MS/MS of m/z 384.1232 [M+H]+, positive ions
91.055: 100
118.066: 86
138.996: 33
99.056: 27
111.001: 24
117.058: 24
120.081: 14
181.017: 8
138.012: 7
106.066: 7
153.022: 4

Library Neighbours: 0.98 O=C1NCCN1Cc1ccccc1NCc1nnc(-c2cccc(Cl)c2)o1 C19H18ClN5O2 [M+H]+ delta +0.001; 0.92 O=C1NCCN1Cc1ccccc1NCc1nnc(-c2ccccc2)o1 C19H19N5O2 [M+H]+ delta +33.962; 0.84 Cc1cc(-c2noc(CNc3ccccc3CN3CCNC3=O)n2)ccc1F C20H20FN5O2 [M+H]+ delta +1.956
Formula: C19H18ClN5O2
Smiles: O=C1NCCN1Cc1ccccc1NCc1nnc(-c2ccc(Cl)cc2)o1
Instrument: Bruker timsTOF Pro 2
Collision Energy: 60 eV
Ccs: 269.4
